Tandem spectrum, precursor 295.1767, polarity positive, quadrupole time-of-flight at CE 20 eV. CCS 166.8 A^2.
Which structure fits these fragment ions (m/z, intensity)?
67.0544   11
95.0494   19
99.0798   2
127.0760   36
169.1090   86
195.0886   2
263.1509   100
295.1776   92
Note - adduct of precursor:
[M+H]+
Monoisotopic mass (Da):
294.1692
The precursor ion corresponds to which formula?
C14H23N4O3+
Base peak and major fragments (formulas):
263.1509 C13H19N4O2+, 169.1090 C7H13N4O+, 127.0760 C7H11O2+
Interpret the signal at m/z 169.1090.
C7H13N4O+
Losses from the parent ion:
CH4O (methanol) to 263.1509
Assigned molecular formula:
C14H22N4O3
rdbe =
6
Substructure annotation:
amide, methoxy, piperidine
Structure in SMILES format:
COC1CCC(C(=O)N2CCC(n3cn[nH]c3=O)CC2)C1
